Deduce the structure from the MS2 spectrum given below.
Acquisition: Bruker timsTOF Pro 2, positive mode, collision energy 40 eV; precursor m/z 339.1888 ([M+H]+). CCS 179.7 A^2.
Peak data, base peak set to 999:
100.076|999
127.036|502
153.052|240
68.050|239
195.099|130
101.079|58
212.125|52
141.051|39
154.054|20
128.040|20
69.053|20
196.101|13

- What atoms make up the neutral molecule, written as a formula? C18H24F2N2O2
- Annotation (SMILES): COC1CNC(C(=O)NCC2(c3c(F)cccc3F)CCCC2)C1
